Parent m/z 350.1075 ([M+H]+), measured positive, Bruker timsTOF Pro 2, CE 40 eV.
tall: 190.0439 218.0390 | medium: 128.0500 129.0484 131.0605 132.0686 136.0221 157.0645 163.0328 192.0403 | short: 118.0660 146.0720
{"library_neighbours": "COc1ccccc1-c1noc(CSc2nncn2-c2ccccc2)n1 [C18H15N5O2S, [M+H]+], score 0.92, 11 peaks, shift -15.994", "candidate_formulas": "C19H21Cl2NO (+0.6 ppm), C18H15N5OS (+1.4 ppm), C10H22ClF2N5S2 (+8.3 ppm); 84 CHNOPSFCl formulas within 10 ppm", "formula": "C18H15N5OS", "groups": "thioether; benzene ring", "smiles": "Cc1ccc(-c2noc(CSc3nncn3-c3ccccc3)n2)cc1", "name": "3-(4-methylphenyl)-5-{[(4-phenyl-4H-1,2,4-triazol-3-yl)sulfanyl]methyl}-1,2,4-oxadiazole"}
